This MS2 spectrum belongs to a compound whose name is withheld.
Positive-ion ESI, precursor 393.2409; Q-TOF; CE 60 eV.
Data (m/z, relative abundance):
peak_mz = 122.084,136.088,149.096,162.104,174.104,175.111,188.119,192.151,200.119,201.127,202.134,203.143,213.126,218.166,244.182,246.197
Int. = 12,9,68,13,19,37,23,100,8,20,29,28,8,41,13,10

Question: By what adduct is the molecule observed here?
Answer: [M+H]+
Question: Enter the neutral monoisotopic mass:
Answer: 392.2325
Question: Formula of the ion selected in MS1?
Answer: C22H29N6O+
Question: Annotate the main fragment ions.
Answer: 218.166 C13H20N3+; 202.134 C12H16N3+; 192.151 C11H18N3+
Question: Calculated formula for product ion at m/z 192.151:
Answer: C11H18N3+
Question: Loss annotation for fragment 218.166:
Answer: C9H9N3O
Question: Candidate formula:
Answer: C22H28N6O
Question: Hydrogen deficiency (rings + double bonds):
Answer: 12
Question: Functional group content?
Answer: aniline nitrogen; pyridine; piperidine; pyrimidine
Question: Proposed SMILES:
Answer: Cc1nc(N2CCC(c3nc(-c4ccccn4)no3)CC2)nc(C)c1CC(C)C
Question: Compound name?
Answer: 4,6-dimethyl-5-(2-methylpropyl)-2-{4-[3-(pyridin-2-yl)-1,2,4-oxadiazol-5-yl]piperidin-1-yl}pyrimidine
